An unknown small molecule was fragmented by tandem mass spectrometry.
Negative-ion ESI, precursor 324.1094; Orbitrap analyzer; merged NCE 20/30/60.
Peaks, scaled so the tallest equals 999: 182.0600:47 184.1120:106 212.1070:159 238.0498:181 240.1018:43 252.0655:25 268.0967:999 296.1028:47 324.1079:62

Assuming [M-H]-, subtracting the adduct gives 324.1094 + 1.0073 = 325.1167 Da for the neutral.
5 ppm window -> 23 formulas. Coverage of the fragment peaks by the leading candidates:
C8H16F5N5O3 -2.0 ppm, 90%
C16H15N5O3 -2.5 ppm, 100%
C8H17ClFN9O2 -3.4 ppm, 100%
C9H21ClN7O2P -5.0 ppm, 100%
Fragment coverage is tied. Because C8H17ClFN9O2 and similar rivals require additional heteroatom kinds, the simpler C16H15N5O3 is chosen (-2.5 ppm; RDBE 12).
Annotated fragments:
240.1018 C15H14NO2-, loss of CN4O
238.0498 C14H8NO3-, loss of C2H6N4
212.1070 C14H14NO-, loss of C2N4O2
184.1120 C13H14N-, loss of C3N4O3
182.0600 C12H8NO-, loss of C4H6N4O2
Fragment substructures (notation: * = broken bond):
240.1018 *C(=O)c1c(*)c2cccc3c2n(c1=O)C(C)C3(C)C
212.1070 *c1c(*)c2cccc3c2n(c1=O)C(C)C3(C)C
ID: CC1n2c(=O)c(C(=O)c3nn[nH]n3)c(O)c3cccc(c32)C1(C)C  FORMULA: C16H15N5O3
